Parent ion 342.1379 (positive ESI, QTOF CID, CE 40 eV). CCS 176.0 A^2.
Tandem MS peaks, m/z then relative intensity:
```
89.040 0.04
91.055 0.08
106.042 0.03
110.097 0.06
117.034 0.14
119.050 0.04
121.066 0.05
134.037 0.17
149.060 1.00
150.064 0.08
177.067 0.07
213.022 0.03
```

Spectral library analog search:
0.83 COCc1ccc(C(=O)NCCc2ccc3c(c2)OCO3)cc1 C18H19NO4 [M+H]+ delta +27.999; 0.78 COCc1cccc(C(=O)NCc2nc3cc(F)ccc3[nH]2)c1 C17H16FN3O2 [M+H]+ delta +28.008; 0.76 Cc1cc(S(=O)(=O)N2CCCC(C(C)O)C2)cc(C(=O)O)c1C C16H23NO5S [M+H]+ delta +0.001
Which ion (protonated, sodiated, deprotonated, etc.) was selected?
[M+H]+
Formulas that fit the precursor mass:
C16H23NO5S (+2.7 ppm), C17H24FNOS2 (+6.7 ppm), C14H22F3NO3S (+9.9 ppm); 53 CHNOPSFCl formulas within 10 ppm
Molecular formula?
C16H23NO5S
Peak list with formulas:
149.060 C9H9O2+, 134.037 C8H6O2+, 117.034 C8H5O+, 110.097 C7H12N+, 91.055 C7H7+
Name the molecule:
methyl 5-{[2-(1-hydroxyethyl)piperidin-1-yl]sulfonyl}-2-methylbenzoate
Translate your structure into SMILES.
COC(=O)c1cc(S(=O)(=O)N2CCCCC2C(C)O)ccc1C
